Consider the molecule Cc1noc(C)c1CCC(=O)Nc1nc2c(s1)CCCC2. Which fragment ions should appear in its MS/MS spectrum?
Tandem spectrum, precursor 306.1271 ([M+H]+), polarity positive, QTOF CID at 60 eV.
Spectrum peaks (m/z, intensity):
{68.050, 17},{70.995, 4},{77.039, 15},{79.054, 32},{82.065, 2},{85.011, 4},{96.081, 5},{100.022, 7},{110.060, 7},{113.018, 8}
{113.042, 16},{127.033, 90},{128.053, 4},{155.064, 100}
